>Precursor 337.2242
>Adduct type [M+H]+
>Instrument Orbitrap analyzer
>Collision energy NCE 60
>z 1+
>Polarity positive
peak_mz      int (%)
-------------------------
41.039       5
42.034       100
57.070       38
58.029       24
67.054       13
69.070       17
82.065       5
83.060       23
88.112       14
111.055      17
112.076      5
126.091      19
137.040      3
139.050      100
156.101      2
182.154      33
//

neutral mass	336.2161
precursor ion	C17H29N4O3+
diagnostic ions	57.070 = butyl cation
formula	C17H28N4O3
rdbe	6
smiles	CCCCN(C)C(=O)C1CCN(C(=O)c2cn(C)c(=O)n2C)CC1
